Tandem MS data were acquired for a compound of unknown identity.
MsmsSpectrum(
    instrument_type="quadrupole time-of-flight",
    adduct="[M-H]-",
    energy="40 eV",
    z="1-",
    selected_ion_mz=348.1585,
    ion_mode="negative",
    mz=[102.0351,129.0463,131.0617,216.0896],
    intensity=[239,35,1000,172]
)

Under [M-H]-, neutral M equals 348.1585 + 1.0073 = 349.1658 Da.
Filtering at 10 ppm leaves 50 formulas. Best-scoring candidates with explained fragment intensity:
C15H20FN7O2 -1.4 ppm, 100%
C18H19N7O +1.9 ppm, 100%
C16H24N5O2P -2.8 ppm, 100%
C18H27N3S2 +3.3 ppm, 100%
C17H24ClN5O -3.3 ppm, 100%
Explained-intensity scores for C18H19N7O and C18H27N3S2 are indistinguishable; the molecular formula is C18H19N7O (+1.9 ppm, RDBE 13).
Proposed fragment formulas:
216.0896 C10H10N5O-, loss of C8H8N2
131.0617 C8H7N2-, loss of C10H11N5O
129.0463 C8H5N2-, loss of C10H13N5O
102.0351 C7H4N-, loss of C11H14N6O
Pretty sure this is CN(c1cccc(C#N)c1)C1CCN(c2nc3c(cnn3C)c(=O)[nH]2)C1 - formula checks out as C18H19N7O.
